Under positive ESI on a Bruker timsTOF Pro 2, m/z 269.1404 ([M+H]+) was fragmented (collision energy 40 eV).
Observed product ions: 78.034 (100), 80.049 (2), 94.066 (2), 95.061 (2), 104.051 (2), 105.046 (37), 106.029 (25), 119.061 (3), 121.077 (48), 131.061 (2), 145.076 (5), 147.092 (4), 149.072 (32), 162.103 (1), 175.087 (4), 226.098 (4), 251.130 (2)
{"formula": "C15H16N4O", "smiles": "O=C(c1ccccn1)N1CCN(c2ccccn2)CC1", "name": "1-(pyridin-2-yl)-4-(pyridine-2-carbonyl)piperazine"}
